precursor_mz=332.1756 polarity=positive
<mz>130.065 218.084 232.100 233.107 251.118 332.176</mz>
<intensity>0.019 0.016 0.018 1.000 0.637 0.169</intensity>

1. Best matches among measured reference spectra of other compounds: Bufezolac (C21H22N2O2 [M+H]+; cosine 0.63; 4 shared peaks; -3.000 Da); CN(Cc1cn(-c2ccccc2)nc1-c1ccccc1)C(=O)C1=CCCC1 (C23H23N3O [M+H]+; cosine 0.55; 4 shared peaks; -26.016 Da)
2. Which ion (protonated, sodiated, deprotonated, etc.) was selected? [M+H]+
3. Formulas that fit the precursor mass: C21H21N3O (-0.4 ppm), C16H21F4N3 (+3.5 ppm), C14H18FN9 (+4.2 ppm), C10H23F2N5O5 (+4.8 ppm); 18 CHNOPSFCl formulas within 5 ppm
4. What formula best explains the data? C21H21N3O
5. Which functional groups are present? amide; aniline nitrogen; benzene ring; pyridine; pyrrolidine
6. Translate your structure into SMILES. Cc1ccc2nc(C(=O)N3CCCC3)cc(Nc3ccccc3)c2c1
7. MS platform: Orbitrap ID-X
8. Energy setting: NCE 45
